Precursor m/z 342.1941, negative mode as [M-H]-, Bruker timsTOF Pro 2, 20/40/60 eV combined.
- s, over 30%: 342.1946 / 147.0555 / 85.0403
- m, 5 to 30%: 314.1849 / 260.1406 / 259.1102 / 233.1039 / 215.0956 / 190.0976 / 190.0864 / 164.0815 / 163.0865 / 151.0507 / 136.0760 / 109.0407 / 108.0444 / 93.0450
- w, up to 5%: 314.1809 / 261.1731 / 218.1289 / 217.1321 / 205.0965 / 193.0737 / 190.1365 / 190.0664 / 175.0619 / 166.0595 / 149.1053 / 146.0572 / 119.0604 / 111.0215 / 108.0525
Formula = C18H25N5O2
Groups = amide, alkyne
Smiles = C#CCCC1(CCC(=O)NC(C)c2nc(C3CCCCC3)no2)N=N1
Name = 3-[3-(but-3-yn-1-yl)-3H-diazirin-3-yl]-N-[1-(3-cyclohexyl-1,2,4-oxadiazol-5-yl)ethyl]propanamide
